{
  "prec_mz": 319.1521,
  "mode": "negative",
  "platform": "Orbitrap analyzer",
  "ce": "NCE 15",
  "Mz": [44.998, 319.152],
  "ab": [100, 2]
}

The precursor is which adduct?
[M+HCOO]-
Formula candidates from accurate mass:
C13H26N2S2 (+0.6 ppm), C13H18N6O (-1.1 ppm), C15H21F3O (-2.0 ppm), C18H20F2 (+2.2 ppm); 6 CHNOPSFCl formulas within 5 ppm
Suggest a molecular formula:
C13H18N6O
Proposed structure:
n1nn(CCc2cccnc2)cc1C(C)(C)NC(N)=O
